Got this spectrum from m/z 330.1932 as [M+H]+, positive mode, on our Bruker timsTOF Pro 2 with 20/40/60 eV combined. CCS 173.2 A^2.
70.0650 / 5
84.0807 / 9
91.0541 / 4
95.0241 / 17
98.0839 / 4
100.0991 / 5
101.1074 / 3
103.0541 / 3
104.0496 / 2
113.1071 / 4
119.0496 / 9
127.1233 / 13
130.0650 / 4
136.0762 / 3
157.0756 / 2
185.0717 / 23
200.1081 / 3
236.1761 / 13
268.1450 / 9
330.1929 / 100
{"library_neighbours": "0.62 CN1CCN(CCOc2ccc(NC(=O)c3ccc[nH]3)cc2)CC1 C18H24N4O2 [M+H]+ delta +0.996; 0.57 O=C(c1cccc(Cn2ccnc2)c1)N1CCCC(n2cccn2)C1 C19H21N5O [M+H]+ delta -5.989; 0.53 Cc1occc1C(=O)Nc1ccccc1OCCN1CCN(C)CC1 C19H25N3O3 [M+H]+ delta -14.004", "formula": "C17H23N5O2", "precursor_ion": "C17H24N5O2+", "smiles": "CN1CCN(CCOc2ccc(NC(=O)c3cnc[nH]3)cc2)CC1"}
